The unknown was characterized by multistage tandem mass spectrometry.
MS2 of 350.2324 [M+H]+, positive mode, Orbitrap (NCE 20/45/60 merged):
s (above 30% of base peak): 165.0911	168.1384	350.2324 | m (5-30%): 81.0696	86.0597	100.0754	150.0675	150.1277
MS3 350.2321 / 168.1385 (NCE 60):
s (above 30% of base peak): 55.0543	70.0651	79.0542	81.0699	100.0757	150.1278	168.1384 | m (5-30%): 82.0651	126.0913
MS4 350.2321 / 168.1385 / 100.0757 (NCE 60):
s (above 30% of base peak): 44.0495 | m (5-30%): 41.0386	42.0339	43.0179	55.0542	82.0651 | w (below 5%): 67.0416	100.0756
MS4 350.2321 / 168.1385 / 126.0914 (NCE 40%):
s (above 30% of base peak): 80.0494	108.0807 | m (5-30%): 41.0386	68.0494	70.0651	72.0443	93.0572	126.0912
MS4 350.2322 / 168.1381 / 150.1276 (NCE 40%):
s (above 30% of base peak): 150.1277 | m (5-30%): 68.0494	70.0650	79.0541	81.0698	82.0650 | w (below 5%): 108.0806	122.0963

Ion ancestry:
C20H32NO4+, minus C10H14O3 gives C10H18NO+, minus C5H8 gives C5H10NO+
C20H32NO4+, minus C10H14O3 gives C10H18NO+, minus C3H6 gives C7H12NO+
C20H32NO4+, minus C10H14O3 gives C10H18NO+, minus H2O gives C10H16N+
{"formula": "C20H31NO4", "class": "Tyrosols and derivatives", "smiles": "COc1ccc(CCOC2CCCCC2N2CCC(O)C2)cc1OC", "name": "Vernakalant"}
